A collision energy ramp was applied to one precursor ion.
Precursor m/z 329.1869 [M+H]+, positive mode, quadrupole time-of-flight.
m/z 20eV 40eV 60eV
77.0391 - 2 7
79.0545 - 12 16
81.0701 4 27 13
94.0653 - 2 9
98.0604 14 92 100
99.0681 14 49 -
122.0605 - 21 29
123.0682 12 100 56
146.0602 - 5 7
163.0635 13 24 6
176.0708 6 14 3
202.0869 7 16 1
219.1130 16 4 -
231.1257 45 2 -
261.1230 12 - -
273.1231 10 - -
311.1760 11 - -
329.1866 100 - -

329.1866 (C19H25N2O3+) is most intense at low collision energy but is overtaken by 98.0604 (C5H8NO+) at high collision energy.
- Based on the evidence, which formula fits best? C19H24N2O3
- Please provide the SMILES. Cc1cc(OC2CCN(C)C2=O)ccc1NC(=O)C1CC1C1CC1
